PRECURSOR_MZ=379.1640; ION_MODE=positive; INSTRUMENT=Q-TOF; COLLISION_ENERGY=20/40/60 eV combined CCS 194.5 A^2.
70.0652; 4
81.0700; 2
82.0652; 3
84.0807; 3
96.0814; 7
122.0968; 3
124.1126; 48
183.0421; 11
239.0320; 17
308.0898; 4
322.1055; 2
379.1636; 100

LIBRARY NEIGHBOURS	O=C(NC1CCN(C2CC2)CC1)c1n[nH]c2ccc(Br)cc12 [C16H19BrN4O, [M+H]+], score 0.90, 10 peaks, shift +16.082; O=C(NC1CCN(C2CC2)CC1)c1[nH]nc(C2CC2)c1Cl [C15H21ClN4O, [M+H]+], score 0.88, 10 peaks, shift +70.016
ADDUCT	[M+H]+
CANDIDATE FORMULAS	C20H21F3N2O2 (+3.2 ppm), C18H18N8O2 (+3.8 ppm), C17H25ClF6 (+4.8 ppm), C25H21F3 (-7.4 ppm), C13H26F3N2O5P (+9.5 ppm); 100 CHNOPSFCl formulas within 10 ppm
FORMULA	C20H21F3N2O2
PRECURSOR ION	C20H22F3N2O2+
FRAGMENTS	308.0898 C16H13F3NO2+; 239.0320 C12H6F3O2+; 183.0421 C10H6F3+; 124.1126 C8H14N+; 96.0814 C6H10N+
SMILES	O=C(NC1CCN(C2CC2)CC1)c1ccc(-c2cccc(C(F)(F)F)c2)o1
